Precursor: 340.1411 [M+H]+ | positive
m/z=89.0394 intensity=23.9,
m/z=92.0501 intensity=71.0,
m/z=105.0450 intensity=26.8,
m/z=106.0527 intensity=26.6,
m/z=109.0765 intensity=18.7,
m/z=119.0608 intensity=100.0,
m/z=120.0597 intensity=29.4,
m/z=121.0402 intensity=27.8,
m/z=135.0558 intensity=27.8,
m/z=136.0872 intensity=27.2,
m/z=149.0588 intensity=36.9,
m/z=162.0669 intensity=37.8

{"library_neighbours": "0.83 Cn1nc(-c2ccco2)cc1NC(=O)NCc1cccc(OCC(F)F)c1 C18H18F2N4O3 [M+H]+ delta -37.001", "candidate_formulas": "C14H18FN5O4 (-1.4 ppm), C17H17N5O3 (+2.0 ppm), C15H14FN9 (-5.3 ppm); 49 CHNOPSFCl formulas within 10 ppm", "formula": "C17H17N5O3", "smiles": "Cn1nc(-c2ccco2)cc1NC(=O)NCc1cccc(C(N)=O)c1", "instrument": "Bruker timsTOF Pro 2", "collision_energy": "60 eV", "ccs": "175.4"}
